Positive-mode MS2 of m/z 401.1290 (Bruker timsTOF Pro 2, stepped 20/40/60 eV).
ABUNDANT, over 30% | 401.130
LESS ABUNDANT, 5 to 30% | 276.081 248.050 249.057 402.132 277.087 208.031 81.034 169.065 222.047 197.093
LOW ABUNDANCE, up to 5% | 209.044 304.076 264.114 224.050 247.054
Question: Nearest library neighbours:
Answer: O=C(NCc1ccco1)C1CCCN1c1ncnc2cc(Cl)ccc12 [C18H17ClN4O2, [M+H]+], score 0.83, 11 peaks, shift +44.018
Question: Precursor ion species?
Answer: [M+H]+
Question: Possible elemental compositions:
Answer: C13H19F3N4O7 (+2.8 ppm), C19H20N4O4S (+3.0 ppm), C23H22ClFO3 (-6.1 ppm); 178 CHNOPSFCl formulas within 10 ppm
Question: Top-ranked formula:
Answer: C19H20N4O4S
Question: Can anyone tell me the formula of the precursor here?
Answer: C19H21N4O4S+
Question: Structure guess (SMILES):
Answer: N1(c2ncnc3ccc(S(C)(=O)=O)cc23)CCCC1C(=O)NCc1ccco1
Question: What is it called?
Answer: N-[(furan-2-yl)methyl]-1-(6-methanesulfonylquinazolin-4-yl)pyrrolidine-2-carboxamide
